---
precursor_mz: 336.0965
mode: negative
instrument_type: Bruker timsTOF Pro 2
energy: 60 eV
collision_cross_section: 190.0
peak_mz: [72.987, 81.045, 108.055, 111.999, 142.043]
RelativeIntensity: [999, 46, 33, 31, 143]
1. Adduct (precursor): [M-H]-
2. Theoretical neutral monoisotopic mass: 337.1031
3. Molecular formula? C14H19N5OS2
4. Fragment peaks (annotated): 142.043 C5H8N3S-, 81.045 C4H5N2-
5. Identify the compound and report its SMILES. CCCc1nnc(NC(=O)NC(c2ncc(C)s2)C2CC2)s1
